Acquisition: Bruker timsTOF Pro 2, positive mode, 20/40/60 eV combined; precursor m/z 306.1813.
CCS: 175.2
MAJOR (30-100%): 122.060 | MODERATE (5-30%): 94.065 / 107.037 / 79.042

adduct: [M+H]+
neutral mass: 305.1739
precursor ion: C16H24N3O3+
fragments: 122.060 C7H8NO+; 107.037 C6H5NO+; 94.065 C6H8N+; 79.042 C5H5N+
formula: C16H23N3O3
rdbe: 7
groups: amide; lactam
smiles: CCc1[nH]ccc1C(=O)NC1CCC(=O)NC1C1CCCO1
name: 2-ethyl-N-[(2S,3S)-6-oxo-2-(oxolan-2-yl)piperidin-3-yl]-1H-pyrrole-3-carboxamide
